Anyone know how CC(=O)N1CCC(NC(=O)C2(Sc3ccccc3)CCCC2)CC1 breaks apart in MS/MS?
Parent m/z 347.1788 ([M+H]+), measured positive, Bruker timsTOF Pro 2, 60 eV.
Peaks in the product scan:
67.055:8[C5H7+] 77.040:7[C6H5+] 84.082:40[C5H10N+] 91.056:9 95.050:21[C6H7O+] 96.058:3[C6H8O+] 99.028:13[C5H7S+] 109.011:59[C6H5S+] 111.027:23[C6H7S+] 117.069:4 123.027:100[C7H7S+] 126.093:10[C7H12NO+] 127.088:6[C6H11N2O+] 128.063:10 129.070:8 135.027:51[C8H7S+] 143.086:4 144.094:4 149.041:3[C9H9S+] 177.074:11[C11H13S+]
